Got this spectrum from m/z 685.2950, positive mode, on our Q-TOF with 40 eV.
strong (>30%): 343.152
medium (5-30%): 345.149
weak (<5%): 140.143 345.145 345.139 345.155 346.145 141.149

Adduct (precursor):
[2M+H]+
Neutral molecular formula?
C16H26N2O2S2
Identify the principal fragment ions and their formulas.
140.143 C9H18N+
Which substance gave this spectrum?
N-{4-[(dimethylamino)methyl]cyclohexyl}-2-(methylsulfanyl)benzene-1-sulfonamide
Structure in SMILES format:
CSc1ccccc1S(=O)(=O)NC1CCC(CN(C)C)CC1
